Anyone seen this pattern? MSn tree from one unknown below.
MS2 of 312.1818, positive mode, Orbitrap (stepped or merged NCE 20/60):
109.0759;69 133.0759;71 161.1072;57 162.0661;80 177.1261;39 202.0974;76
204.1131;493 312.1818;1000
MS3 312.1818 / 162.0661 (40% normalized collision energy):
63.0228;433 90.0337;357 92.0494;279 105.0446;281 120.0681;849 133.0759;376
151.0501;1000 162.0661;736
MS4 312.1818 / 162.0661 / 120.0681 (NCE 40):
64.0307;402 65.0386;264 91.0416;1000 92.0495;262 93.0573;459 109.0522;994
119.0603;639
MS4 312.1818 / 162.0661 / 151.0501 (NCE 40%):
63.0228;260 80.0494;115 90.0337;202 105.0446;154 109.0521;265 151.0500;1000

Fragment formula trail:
C17H22N5O+, minus C9H14N2 gives C8H8N3O+, minus CNO gives C7H8N2+
1. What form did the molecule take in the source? [M+H]+
2. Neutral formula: C17H21N5O
3. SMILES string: c1c(CC)ncnc1C(=O)NCc1ccnc(N2CCCC2)c1
